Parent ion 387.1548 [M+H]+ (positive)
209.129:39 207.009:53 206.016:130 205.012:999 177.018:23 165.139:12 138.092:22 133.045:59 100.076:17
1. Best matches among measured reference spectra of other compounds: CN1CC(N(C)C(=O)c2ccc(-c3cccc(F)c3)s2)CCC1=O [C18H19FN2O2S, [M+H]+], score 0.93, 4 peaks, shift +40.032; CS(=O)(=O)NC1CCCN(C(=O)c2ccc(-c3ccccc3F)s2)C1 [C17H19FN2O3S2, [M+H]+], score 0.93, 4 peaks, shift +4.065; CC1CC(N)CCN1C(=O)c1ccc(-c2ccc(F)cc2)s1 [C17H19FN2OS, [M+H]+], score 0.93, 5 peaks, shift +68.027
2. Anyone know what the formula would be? C21H23FN2O2S
3. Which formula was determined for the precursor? C21H24FN2O2S+
4. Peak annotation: 209.129 C11H17N2O2+; 205.012 C11H6FOS+
5. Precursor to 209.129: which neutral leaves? C10H7FS
6. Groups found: amide; lactam; benzene ring; piperidine; thiophene; aryl fluoride
7. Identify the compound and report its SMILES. O=C(c1ccc(-c2ccc(F)cc2)s1)N1CCC(N2CCCCC2=O)CC1
8. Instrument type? Bruker timsTOF Pro 2
9. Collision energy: 40 eV
10. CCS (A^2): 194.8
